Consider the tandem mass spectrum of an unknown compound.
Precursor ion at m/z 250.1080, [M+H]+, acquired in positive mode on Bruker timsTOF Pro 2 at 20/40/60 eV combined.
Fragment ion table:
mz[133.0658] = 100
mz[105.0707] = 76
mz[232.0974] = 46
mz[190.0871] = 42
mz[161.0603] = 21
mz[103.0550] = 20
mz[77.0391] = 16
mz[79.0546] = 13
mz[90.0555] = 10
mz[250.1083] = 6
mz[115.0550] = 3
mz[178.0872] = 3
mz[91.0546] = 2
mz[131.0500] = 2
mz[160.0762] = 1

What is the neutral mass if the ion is [M+H]+? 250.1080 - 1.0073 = 249.1007 Da.
Considering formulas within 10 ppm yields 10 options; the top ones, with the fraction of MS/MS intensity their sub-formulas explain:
C13H15NO4 +2.5 ppm, 100%
C7H16N5O3P +6.6 ppm, 100%
C11H12FN5O -7.5 ppm, 83%
Result: C13H15NO4 (+2.5 ppm, RDBE 7). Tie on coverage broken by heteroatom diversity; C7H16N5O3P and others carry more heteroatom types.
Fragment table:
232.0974 C13H14NO3+, loss of water (H2O)
190.0871 C11H12NO2+, loss of acetic acid (C2H4O2)
161.0603 C10H9O2+, loss of C3H7NO2
133.0658 C9H9O+, loss of C4H7NO3
105.0707 C8H9+, loss of C5H7NO4
103.0550 C8H7+, loss of C5H9NO4
77.0391 C6H5+, loss of C7H11NO4; phenyl
Hit: 3-[(3,4-dihydro-2H-1-benzopyran-3-yl)formamido]propanoic acid, C13H15NO4, O=C(O)CCNC(=O)C1COc2ccccc2C1
